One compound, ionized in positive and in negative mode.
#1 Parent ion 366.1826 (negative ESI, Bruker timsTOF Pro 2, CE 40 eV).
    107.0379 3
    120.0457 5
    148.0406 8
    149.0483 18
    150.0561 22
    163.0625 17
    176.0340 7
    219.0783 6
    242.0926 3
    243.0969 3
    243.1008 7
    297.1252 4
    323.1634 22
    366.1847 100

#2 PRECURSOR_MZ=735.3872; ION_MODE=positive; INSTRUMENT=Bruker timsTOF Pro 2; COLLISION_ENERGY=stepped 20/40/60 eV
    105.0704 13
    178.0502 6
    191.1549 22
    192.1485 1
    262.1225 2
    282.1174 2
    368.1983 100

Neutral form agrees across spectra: 367.1899 from 366.1826 as [M-H]-, 367.1900 from 735.3872 as [2M+H]+.
{"formula": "C21H25N3O3", "fragments": "from the [M-H]- precursor, 176.0340 C9H6NO3-, 163.0625 C9H9NO2-, 150.0561 C8H8NO2-, 149.0483 C8H7NO2-, 148.0406 C8H6NO2-", "name": "N-(4-hydroxy-3-{4-[(3-methylphenyl)methyl]piperazine-1-carbonyl}phenyl)acetamide", "smiles": "C1CN(Cc2cccc(C)c2)CCN1C(=O)c1cc(NC(C)=O)ccc1O"}
